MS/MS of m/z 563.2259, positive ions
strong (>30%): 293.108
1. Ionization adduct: [2M+Na]+
2. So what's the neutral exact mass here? 270.1180
3. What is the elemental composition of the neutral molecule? C13H16F2N2O2
4. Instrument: Bruker timsTOF Pro 2
5. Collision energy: 20 eV
6. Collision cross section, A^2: 238.0
